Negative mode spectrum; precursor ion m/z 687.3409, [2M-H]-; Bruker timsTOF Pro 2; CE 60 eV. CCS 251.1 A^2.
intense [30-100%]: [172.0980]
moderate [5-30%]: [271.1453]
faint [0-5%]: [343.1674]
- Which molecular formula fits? C19H24N2O4
- Label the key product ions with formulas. 271.1453 C16H19N2O2-, 172.0980 C8H14NO3-
- Substructure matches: carboxylic acid, amide, benzene ring, indole
- Structure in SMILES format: Cn1cc(CC(=O)N(CCC(=O)O)CC2CCCO2)c2ccccc21
